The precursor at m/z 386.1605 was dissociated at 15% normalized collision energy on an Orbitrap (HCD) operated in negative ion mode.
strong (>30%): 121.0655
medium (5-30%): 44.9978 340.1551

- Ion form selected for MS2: [M+HCOO]-
- Calculate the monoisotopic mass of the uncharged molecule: 341.1627
- Formula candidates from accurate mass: C20H23NO4 (-1.2 ppm), C13H23N7O2S (-3.2 ppm), C13H20FN7O3 (+3.3 ppm), C10H25Cl2N9 (+3.8 ppm), C15H26F3NO2S (-3.9 ppm); 22 CHNOPSFCl formulas within 5 ppm
- what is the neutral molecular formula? C20H23NO4
- Fragment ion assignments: 340.1551 C20H22NO4-; 121.0655 C8H9O-; 44.9978 CHO2-
- How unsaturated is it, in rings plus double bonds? 10
- Proposed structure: COC(=O)c1cccc(NC(=O)CCCOc2ccc(C)cc2C)c1
